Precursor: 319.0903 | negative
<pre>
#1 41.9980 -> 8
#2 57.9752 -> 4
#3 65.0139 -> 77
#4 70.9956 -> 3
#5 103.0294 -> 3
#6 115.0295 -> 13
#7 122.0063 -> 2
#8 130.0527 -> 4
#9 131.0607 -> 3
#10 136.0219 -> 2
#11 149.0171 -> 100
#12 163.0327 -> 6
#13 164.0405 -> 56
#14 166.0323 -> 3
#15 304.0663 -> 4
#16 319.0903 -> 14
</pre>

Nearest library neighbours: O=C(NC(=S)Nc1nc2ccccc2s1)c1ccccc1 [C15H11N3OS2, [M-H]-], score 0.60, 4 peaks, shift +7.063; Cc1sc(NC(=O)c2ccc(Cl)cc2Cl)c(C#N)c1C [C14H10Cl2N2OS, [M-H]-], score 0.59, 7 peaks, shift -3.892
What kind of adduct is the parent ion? [M-H]-
Which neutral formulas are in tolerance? C9H14F2N8OS (-1.1 ppm), C19H16N2OS (-2.4 ppm), C21H17ClO (+2.4 ppm), C12H18F5O2P (+3.5 ppm), C11H15ClF2N6O (+3.7 ppm); 34 CHNOPSFCl formulas within 5 ppm
Deduce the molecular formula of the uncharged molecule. C19H16N2OS
Peak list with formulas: 164.0405 C8H8N2S-; 149.0171 C7H5N2S-; 41.9980 CNO-
From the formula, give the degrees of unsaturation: 13
Structure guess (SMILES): CCc1c(C)sc(NC(=O)c2cccc3ccccc23)c1C#N
Instrument: Orbitrap ID-X
CE: NCE 60
